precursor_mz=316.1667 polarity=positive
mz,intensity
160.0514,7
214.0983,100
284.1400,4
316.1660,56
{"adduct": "[M+H]+", "candidate_formulas": "C14H22FN3O4 (0.0 ppm), C17H21N3O3 (+3.6 ppm), C11H22N7O2P (+6.9 ppm), C17H24ClF2N (+9.2 ppm); 33 CHNOPSFCl formulas within 10 ppm", "formula": "C17H21N3O3", "fragments": "284.1400 C16H18N3O2+; 214.0983 C12H12N3O+; 160.0514 C8H6N3O+", "smiles": "N(C(=O)C1(OC)CCOC1)c1nc2ccccc2n1CC1CC1", "name": "N-[1-(cyclopropylmethyl)-1H-1,3-benzodiazol-2-yl]-3-methoxyoxolane-3-carboxamide", "instrument": "Bruker timsTOF Pro 2", "collision_energy": "20 eV", "ccs": "174.1"}
